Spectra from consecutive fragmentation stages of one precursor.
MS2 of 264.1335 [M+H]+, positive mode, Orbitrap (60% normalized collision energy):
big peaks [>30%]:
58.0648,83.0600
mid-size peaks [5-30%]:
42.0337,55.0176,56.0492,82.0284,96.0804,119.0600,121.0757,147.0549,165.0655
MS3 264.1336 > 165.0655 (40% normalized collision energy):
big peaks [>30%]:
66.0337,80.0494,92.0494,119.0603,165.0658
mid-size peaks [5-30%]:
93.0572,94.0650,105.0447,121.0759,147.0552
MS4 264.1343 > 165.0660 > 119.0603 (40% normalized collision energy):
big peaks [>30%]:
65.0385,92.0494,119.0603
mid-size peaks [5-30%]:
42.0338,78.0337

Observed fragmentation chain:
C13H18N3O3+ -(C5H9NO)-> C8H9N2O2+ -(CH2O2)-> C7H7N2+
Formula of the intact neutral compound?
C13H17N3O3
Compound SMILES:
C1(c2ccnn2C)C(C(=O)O)CCC(=O)N1C1CC1
Identify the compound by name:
1-cyclopropyl-2-(1-methyl-1H-pyrazol-5-yl)-6-oxopiperidine-3-carboxylic acid
